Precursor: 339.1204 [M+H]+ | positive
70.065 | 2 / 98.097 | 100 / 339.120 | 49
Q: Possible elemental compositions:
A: C13H23FN2O3S2 (-0.9 ppm), C16H14N6O3 (+1.1 ppm), C11H17F3N6OS (-1.6 ppm), C16H22N2O2S2 (+2.5 ppm), C20H18O5 (-6.8 ppm); 78 CHNOPSFCl formulas within 10 ppm
Q: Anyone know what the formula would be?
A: C16H22N2O2S2
Q: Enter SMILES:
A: CCN(C1CCN(C)CC1)S(=O)(=O)c1csc2ccccc12
Q: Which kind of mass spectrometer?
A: Bruker timsTOF Pro 2
Q: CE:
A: 20 eV
Q: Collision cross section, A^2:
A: 173.2
